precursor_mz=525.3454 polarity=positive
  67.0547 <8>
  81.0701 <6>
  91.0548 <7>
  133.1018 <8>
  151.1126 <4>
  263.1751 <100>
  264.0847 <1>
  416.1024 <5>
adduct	[2M+H]+
formula	C15H22N2O2
groups	amide
smiles	Cc1conc1CNC(=O)C1CC1C1CCCCC1
instrument	Bruker timsTOF Pro 2
collision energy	stepped 20/40/60 eV
ccs	227.9
